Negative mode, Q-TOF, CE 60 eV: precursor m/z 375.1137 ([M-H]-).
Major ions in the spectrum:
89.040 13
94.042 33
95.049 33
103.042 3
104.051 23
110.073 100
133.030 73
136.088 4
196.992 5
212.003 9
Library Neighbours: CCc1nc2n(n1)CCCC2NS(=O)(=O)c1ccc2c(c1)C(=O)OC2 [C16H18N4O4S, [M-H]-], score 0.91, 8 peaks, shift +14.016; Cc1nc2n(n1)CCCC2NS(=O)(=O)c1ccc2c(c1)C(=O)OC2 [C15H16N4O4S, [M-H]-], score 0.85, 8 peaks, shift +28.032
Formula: C17H20N4O4S
Groups: lactone, sulfonamide, benzene ring
Smiles: CC(C)c1nc2n(n1)CCCC2NS(=O)(=O)c1ccc2c(c1)C(=O)OC2
